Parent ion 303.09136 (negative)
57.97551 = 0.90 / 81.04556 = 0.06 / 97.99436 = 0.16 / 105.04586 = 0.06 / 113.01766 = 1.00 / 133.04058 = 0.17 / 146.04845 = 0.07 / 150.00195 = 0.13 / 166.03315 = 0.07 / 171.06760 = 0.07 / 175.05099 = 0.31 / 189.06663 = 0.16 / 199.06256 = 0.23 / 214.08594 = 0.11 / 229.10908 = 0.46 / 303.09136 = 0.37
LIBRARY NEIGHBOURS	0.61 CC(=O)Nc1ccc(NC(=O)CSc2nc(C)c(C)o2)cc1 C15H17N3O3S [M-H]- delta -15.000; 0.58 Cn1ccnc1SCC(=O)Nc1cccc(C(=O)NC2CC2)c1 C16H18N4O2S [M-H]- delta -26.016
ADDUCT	[M-H]-
FORMULA	C14H16N4O2S
SMILES	CC(=O)Nc1ccc(NC(=O)CSc2nccn2C)cc1
NAME	N-[4-(acetylamino)phenyl]-2-[(1-methyl-1H-imidazol-2-yl)sulfanyl]acetamide
INSTRUMENT	Orbitrap ID-X, MSn scans merged into one pseudo-MS2
COLLISION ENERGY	stepped or merged NCE 20/30/40/60
